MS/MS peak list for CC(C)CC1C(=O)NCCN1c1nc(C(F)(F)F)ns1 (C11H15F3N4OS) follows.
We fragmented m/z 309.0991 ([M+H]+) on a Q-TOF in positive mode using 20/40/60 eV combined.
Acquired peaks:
196.0158: 100 = C5H5F3N3S+
281.1052: 94 = C10H16F3N4S+
176.0094: 22 = C5H4F2N3S+
107.9719: 21
309.0998: 11 = C11H16F3N4OS+
264.0786: 6 = C10H13F3N3S+
148.9985: 4
126.0141: 3
112.1126: 3 = C7H14N+
86.0064: 3
